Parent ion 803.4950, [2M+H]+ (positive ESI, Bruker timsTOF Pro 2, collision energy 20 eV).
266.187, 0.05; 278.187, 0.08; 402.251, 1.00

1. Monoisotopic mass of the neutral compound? 401.2427
2. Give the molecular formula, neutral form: C21H31N5O3
3. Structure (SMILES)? c1(C(=O)NCC2CC(=O)N(C(C)(C)C)C2c2cnn(CCOC)c2)cccn1C
